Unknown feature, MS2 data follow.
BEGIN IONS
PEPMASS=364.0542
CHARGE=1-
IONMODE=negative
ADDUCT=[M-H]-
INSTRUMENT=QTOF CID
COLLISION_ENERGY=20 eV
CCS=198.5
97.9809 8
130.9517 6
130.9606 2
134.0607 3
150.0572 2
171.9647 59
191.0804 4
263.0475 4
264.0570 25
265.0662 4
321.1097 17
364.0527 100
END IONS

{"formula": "C14H15N5O3S2", "groups": "amide; aniline nitrogen; thioether; benzene ring", "smiles": "CNC(=O)C1CN(C(=O)CSc2nnc(N)s2)c2ccccc2O1"}
